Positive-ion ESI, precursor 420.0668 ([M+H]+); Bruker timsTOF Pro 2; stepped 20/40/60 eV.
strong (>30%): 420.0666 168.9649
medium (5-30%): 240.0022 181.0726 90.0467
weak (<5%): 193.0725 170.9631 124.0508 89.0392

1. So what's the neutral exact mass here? 419.0593
2. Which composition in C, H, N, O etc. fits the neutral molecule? C17H18BrN5O3
3. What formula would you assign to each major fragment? 240.0022 C10H11BrNO+, 181.0726 C7H9N4O2+, 168.9649 C7H6Br+
4. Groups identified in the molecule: amide; benzene ring; imidazole; pyrimidine; aryl bromide
5. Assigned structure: CN(Cc1ccc(Br)cc1)C(=O)Cn1cnc2c1c(=O)n(C)c(=O)n2C
